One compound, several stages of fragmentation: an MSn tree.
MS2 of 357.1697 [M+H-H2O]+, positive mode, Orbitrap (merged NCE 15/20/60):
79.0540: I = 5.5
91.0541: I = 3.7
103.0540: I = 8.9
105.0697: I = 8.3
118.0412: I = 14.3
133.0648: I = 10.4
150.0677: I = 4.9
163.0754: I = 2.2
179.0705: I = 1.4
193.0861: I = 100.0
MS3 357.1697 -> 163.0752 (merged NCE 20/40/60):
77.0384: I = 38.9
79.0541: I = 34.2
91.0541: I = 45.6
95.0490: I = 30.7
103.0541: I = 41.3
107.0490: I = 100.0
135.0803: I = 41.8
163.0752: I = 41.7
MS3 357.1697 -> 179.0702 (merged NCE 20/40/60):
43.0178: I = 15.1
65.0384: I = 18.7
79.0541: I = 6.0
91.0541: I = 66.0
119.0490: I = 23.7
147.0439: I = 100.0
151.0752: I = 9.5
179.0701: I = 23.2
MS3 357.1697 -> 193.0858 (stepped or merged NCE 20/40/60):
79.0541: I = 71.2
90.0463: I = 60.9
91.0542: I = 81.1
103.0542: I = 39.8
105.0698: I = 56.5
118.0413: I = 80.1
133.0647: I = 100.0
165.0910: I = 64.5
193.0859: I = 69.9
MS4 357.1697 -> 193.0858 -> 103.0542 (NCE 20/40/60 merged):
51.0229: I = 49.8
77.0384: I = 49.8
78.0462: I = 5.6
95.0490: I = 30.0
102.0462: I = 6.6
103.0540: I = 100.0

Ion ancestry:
C21H25O5+ -(C11H14O3)-> C10H11O2+
C21H25O5+ -(C11H14O2)-> C10H11O3+
C21H25O5+ -(C10H12O2)-> C11H13O3+ -(C3H6O3)-> C8H7+
1. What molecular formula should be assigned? C21H26O6
2. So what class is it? Lignans, neolignans and related compounds
3. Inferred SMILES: C=CCc1cc(OC)c(OC(C)C(O)c2ccc(O)c(OC)c2)c(OC)c1
4. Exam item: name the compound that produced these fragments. Myrislignan
